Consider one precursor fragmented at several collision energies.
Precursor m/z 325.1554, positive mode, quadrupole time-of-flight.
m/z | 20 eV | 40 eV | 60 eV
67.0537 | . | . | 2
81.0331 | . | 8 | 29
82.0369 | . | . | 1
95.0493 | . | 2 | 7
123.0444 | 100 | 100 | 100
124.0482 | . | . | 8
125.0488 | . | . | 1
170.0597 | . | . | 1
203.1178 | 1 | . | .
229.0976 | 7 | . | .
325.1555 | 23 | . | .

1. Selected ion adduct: [M+H]+
2. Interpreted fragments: 123.0444 C7H7O2+; 81.0331 C5H5O+
3. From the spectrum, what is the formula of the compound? C19H20N2O3
4. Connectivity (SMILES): Cc1cc(C(=O)N2CCC(c3nc4ccccc4o3)CC2)c(C)o1
